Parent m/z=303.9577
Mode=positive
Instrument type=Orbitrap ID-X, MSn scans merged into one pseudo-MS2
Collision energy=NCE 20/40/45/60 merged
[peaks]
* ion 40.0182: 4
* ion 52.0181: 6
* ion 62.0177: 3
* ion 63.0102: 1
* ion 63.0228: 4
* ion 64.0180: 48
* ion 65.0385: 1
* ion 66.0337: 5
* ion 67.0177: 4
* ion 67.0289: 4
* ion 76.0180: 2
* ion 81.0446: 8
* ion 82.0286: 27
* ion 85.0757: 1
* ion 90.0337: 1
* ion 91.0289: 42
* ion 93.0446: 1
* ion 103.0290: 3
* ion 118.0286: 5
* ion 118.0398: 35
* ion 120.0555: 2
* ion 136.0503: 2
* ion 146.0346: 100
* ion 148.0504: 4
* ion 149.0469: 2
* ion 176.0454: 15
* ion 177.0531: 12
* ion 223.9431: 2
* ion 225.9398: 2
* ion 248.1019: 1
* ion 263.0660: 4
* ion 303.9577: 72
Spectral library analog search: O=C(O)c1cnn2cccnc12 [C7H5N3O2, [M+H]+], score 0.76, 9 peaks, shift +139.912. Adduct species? [M+H]+. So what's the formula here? C8H6IN3O2. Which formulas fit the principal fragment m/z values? 176.0454 C8H6N3O2+; 146.0346 C7H4N3O+; 118.0398 C6H4N3+. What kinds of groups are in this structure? ester, methoxy, pyridine, pyrazole. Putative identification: METHYL 3-IODO-1H-PYRAZOLO[3,4-B]PYRIDINE-5-CARBOXYLATE. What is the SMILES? COC(=O)c1cnc2n[nH]c(I)c2c1.
